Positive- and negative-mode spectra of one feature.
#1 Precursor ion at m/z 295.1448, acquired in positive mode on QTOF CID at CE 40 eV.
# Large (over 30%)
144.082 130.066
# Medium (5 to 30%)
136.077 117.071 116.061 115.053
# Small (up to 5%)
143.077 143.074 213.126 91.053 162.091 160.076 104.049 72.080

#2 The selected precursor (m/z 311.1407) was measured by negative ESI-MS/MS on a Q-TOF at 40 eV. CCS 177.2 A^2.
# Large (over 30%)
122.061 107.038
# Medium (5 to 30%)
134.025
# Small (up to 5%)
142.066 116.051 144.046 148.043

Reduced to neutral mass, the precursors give 312.1481 from 295.1448 as [M+H-H2O]+; 312.1480 from 311.1407 as [M-H]-.
Question: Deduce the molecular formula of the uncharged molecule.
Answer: C18H20N2O3
Question: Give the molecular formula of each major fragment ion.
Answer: from the [M-H]- precursor, 142.066 C10H8N-, 134.025 C7H4NO2-, 122.061 C7H8NO-, 107.038 C6H5NO-
Question: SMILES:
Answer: COc1cccc(NC(=O)CN2CC(O)Cc3ccccc32)c1
